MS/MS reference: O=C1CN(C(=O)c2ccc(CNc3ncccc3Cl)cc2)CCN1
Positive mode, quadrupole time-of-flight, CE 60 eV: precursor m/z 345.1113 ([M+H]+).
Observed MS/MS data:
mz,intensity
89.0392,33
90.0468,100
91.0545,78
111.9951,15
115.0550,19
118.0416,71
189.1025,28
217.0532,27
CCS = 175.8
